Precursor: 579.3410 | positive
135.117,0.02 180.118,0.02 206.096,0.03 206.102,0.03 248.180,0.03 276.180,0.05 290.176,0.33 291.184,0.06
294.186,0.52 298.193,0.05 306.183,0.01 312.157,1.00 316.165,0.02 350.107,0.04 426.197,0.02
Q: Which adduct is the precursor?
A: [2M+H]+
Q: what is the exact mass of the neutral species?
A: 289.1678
Q: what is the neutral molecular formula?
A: C17H23NO3
Q: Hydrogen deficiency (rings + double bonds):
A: 7
Q: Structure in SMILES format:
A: C1C2CC3CC1CC(NC(=O)c1ccc(COC)o1)(C2)C3
Q: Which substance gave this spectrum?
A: N-(adamantan-1-yl)-5-(methoxymethyl)furan-2-carboxamide
Q: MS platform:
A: Bruker timsTOF Pro 2
Q: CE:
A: 40 eV
Q: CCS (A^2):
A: 248.0
